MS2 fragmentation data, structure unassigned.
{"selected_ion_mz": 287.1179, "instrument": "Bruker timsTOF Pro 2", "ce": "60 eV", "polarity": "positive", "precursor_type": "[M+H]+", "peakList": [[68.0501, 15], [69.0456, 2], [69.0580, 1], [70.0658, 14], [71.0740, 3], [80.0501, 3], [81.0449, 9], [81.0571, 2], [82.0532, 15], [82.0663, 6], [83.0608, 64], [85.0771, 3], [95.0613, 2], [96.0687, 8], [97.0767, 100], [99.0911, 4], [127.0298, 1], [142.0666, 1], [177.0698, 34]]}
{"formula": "C11H18N4O3S", "smiles": "CS(=O)(=O)N1CCN(Cc2noc(C3CC3)n2)CC1"}
